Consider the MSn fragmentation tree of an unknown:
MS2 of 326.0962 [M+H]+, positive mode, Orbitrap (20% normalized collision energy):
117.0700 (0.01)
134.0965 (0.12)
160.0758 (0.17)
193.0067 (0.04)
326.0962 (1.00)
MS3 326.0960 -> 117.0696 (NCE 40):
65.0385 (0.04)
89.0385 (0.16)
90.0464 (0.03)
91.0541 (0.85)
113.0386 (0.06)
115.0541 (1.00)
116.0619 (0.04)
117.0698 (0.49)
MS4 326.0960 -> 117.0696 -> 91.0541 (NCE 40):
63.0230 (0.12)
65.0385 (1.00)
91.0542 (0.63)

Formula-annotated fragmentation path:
C17H16N3O2S+ -(C8H7N3O2S)-> C9H9+ -(C2H2)-> C7H7+
Formula	C17H15N3O2S
Smiles	O=C(Cc1nnc(-c2ccsc2)o1)N1CCc2ccccc2C1
Name	1-(1,2,3,4-TETRAHYDROISOQUINOLIN-2-YL)-2-[5-(THIOPHEN-3-YL)-1,3,4-OXADIAZOL-2-YL]ETHAN-1-ONE
